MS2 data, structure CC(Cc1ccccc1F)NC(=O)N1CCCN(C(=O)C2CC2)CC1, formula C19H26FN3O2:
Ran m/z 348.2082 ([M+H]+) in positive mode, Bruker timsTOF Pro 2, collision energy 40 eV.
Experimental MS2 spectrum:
# big peaks
101.108 [C5H13N2+] / 126.092 [C7H12NO+] / 127.088 [C6H11N2O+] / 169.134 [C9H17N2O+]
# mid-size peaks
69.034 [C4H5O+] / 98.060 [C5H8NO+] / 109.045 [C7H6F+]
# small peaks
84.081 [C5H10N+] / 195.113 [C10H15N2O2+]
CCS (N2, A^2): 174.0
